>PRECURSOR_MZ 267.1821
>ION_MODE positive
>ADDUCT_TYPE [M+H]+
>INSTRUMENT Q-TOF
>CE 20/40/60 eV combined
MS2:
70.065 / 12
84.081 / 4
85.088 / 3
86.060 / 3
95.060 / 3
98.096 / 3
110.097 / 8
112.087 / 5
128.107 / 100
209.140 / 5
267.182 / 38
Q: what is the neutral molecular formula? C13H22N4O2
Assigned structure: Cc1n[nH]c(C)c1NC(=O)CN1CC(C)OC(C)C1
